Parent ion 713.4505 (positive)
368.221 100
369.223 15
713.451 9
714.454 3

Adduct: [2M+Na]+
Formula: C21H31NO3
Fragments: 368.221 C21H31NNaO3+
Instrument: Bruker timsTOF Pro 2
Collision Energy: 20 eV
Ccs: 278.4
